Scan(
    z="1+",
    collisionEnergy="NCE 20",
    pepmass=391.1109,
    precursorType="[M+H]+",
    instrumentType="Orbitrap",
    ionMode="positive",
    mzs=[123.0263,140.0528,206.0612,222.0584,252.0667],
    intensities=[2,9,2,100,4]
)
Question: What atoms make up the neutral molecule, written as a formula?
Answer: C19H19FN2O4S
Question: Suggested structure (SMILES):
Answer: O=C(CCC(=O)N1CCc2sccc2C1)NC(C(=O)O)c1ccccc1F
